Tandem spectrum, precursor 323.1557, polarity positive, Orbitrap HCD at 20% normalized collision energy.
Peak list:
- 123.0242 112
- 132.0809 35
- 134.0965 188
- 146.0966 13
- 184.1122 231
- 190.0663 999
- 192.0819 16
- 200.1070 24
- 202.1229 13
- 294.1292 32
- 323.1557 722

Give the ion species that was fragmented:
[M+H]+
Elemental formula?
C20H19FN2O
Report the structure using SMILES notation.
O=C(NCC#CCN1CCc2ccccc2C1)c1cccc(F)c1
